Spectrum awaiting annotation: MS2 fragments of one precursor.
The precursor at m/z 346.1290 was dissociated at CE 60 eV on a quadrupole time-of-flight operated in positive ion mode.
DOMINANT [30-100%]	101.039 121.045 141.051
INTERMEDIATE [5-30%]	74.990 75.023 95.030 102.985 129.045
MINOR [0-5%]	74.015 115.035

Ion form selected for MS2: [M+H]+. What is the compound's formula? C16H21F2NO3S. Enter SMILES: CC(NC(=O)CCS(=O)(=O)C1CCCC1)c1ccc(F)cc1F.
